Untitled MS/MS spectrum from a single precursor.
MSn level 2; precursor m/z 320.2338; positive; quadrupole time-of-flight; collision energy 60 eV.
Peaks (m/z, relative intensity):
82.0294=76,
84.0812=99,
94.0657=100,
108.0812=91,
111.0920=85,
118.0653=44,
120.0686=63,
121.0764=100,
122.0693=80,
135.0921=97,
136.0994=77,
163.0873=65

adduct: [M+H]+
formula: C18H29N3O2
name: 2-tert-butyl-5-[2-(methoxymethyl)-2-propylpyrrolidine-1-carbonyl]pyrimidine
smiles: CCCC1(COC)CCCN1C(=O)c1cnc(C(C)(C)C)nc1
